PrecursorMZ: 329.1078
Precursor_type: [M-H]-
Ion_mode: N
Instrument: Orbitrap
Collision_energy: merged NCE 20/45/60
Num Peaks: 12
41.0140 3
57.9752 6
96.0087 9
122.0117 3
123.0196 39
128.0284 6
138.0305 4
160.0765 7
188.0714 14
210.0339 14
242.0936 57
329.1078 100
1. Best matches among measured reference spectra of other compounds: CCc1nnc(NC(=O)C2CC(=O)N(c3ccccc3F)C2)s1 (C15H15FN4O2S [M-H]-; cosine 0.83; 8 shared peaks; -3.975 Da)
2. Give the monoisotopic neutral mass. 330.1150
3. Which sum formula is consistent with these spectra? C16H18N4O2S
4. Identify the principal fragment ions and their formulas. 210.0339 C8H8N3O2S-, 188.0714 C11H10NO2-, 160.0765 C10H10NO-, 123.0196 C5H3N2O2-, 96.0087 C4H2NO2-
5. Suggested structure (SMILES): CCc1nnc(NC(=O)C2CC(=O)N(c3cccc(C)c3)C2)s1
